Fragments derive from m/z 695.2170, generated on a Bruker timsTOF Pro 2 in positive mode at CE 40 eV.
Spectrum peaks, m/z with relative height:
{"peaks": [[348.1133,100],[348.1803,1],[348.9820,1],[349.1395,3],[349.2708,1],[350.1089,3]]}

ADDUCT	[2M+H]+
FORMULA	C15H17N5O3S
